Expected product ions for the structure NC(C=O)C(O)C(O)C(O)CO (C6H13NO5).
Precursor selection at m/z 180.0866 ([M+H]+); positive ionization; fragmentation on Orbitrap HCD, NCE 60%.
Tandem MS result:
#M/Z;intensity;assignment
41.038;0.12;C3H5+
42.034;0.21;C2H4N+
43.018;0.17;C2H3O+
44.049;1.00;C2H6N+
45.033;0.10;C2H5O+
53.038;0.10;
55.018;0.10;C3H3O+
56.049;0.40;C3H6N+
57.033;0.09;C3H5O+
60.044;0.54;C2H6NO+
61.028;0.09;C2H5O2+
68.049;0.12;C4H6N+
69.033;0.22;C4H5O+
70.065;0.10;
72.044;0.43;C3H6NO+
84.044;0.13;C4H6NO+
